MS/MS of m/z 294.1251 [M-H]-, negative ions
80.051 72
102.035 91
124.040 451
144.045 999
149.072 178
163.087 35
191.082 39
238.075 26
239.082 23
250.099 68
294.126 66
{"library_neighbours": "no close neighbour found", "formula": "C17H17N3O2", "smiles": "Cc1cc[nH]c1C(=O)N1CCOC(c2cccc(C#N)c2)C1", "name": "3-[4-(3-methyl-1H-pyrrole-2-carbonyl)morpholin-2-yl]benzonitrile", "instrument": "Bruker timsTOF Pro 2", "collision_energy": "20 eV", "ccs": "172.1"}
